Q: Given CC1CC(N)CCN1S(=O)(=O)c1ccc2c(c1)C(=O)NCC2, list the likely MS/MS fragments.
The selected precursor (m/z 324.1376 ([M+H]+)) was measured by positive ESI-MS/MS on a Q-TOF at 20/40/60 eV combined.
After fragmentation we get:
# Mass Abundance
307.1118 1000
146.0608 708
324.1381 368
118.0647 284
239.0496 234
210.0231 208
253.0653 140
91.0548 100
117.0581 42
96.0813 21
Collision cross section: 172.7
